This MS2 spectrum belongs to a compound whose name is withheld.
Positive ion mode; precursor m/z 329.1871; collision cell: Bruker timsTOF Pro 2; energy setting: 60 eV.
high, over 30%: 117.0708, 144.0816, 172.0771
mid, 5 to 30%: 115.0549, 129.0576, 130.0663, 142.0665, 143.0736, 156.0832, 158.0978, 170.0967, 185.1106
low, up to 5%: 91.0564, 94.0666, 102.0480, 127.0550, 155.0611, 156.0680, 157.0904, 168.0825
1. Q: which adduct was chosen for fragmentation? [M+H]+
2. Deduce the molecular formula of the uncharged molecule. C19H24N2O3
3. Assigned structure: CCc1cccc2[nH]c(C(=O)N3CC(C)(C)OC4COCC43)cc12
